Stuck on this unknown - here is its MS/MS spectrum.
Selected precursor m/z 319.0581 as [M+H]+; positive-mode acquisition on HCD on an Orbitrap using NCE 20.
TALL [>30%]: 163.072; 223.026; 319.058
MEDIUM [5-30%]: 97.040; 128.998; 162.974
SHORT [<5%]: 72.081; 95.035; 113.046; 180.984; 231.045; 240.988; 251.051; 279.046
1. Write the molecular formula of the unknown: C10H9F3N6OS
2. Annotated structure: C(F)(F)(F)SC(C)C(=O)Nc1ncnn1-c1ncccn1
